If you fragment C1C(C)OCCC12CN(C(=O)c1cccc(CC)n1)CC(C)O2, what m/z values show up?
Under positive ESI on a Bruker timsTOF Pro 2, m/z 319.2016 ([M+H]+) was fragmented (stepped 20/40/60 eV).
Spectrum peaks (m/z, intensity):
(77.0391 | 25);
(79.0548 | 45);
(81.0704 | 3);
(82.0655 | 3);
(93.0704 | 3);
(106.0656 | 83);
(108.0811 | 3);
(111.0810 | 17);
(124.0763 | 3);
(124.1127 | 13);
(125.0836 | 3);
(134.0605 | 13);
(152.0711 | 11);
(168.1387 | 46);
(173.1082 | 8);
(191.1184 | 59);
(209.1290 | 15);
(275.1760 | 16);
(301.1917 | 26);
(319.2021 | 100)
